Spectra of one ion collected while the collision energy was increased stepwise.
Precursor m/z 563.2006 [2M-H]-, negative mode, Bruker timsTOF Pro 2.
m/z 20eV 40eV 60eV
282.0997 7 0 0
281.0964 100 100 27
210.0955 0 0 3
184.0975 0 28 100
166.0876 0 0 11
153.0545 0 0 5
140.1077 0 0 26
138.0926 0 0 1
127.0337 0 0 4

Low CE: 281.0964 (C13H17N2O3S-) most intense. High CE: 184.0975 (C9H14NO3-) most intense.
Fragment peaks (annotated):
281.0964 C13H17N2O3S-, 184.0975 C9H14NO3-, 166.0876 C9H12NO2-, 140.1077 C8H14NO-
Which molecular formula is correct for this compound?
C13H18N2O3S
Identify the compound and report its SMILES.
CN(Cc1cscn1)C(=O)C1CCCC(C(=O)O)C1
